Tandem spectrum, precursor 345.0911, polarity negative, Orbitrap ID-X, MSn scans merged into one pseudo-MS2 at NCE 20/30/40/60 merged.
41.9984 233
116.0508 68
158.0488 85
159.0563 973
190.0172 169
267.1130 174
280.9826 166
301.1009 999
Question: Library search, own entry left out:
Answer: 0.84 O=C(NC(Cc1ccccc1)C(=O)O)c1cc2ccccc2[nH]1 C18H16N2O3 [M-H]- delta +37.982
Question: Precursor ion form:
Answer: [M-H]-
Question: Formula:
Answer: C17H18N2O4S
Question: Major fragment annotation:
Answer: 301.1009 C16H17N2O2S-, 116.0508 C8H6N-, 41.9984 CNO-
Question: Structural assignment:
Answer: O=C(O)Cc1cccc(C(=O)Nc2ncc(CC3CCCO3)s2)c1
